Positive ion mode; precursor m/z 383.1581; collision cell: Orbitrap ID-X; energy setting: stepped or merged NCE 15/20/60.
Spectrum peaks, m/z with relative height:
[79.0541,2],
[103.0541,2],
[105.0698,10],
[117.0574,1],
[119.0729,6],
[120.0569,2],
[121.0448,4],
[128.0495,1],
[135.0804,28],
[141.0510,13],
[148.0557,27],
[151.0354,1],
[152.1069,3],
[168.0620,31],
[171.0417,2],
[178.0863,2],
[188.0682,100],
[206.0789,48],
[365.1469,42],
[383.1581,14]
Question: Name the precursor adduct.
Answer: [M+H]+
Question: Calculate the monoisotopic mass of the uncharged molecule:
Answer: 382.1504
Question: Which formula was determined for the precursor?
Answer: C19H22F3N2O3+
Question: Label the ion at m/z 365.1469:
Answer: C19H20F3N2O2+
Question: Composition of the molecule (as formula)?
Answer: C19H21F3N2O3
Question: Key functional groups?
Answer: alcohol, methoxy, urea, benzene ring, trifluoromethyl
Question: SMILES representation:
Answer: FC(F)(F)c1ccc(C(O)CNC(=O)NCCc2ccc(OC)cc2)cc1
